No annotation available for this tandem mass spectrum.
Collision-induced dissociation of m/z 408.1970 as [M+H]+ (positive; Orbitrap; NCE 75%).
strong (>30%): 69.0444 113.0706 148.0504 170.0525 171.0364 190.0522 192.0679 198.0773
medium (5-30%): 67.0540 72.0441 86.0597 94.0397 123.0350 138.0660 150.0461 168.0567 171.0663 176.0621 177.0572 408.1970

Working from [M+H]+: M = 408.1970 - 1.0073 = 407.1897 Da.
Tolerance 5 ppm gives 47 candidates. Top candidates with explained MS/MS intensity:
C18H26FN7OS -1.6 ppm, 96%
C20H27ClFN5O +2.2 ppm, 89%
C18H23F2N7O2 +3.9 ppm, 100%
Assigned: C18H23F2N7O2; ppm error +3.9; rings + double bonds 10.
Can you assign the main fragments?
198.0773 C10H8N5+, loss of C8H16F2N2O2
148.0504 C7H6N3O+, loss of C11H18F2N4O
72.0441 C3H6NO+, loss of C15H18F2N6O
67.0540 C5H7+, loss of C13H17F2N7O2
Spectrum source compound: CC1COCCN1c1nc(-c2cnc(N)cc2C(F)F)nc(N2CCOCC2)n1, C18H23F2N7O2.
